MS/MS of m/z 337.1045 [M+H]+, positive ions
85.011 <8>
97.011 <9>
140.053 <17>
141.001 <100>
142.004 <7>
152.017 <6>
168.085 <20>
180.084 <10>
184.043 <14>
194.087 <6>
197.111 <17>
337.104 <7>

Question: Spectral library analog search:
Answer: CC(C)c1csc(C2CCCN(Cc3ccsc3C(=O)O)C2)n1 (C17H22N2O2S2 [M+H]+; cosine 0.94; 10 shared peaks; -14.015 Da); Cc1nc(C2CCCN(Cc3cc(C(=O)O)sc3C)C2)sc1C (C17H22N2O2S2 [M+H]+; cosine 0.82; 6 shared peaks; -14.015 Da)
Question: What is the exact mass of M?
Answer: 336.0966
Question: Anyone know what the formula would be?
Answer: C16H20N2O2S2
Question: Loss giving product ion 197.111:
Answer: C6H4O2S
Question: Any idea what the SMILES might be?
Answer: Cc1nc(C2CCCN(Cc3ccsc3C(=O)O)C2)sc1C
Question: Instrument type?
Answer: Bruker timsTOF Pro 2
Question: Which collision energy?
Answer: 40 eV
Question: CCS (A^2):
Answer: 171.1
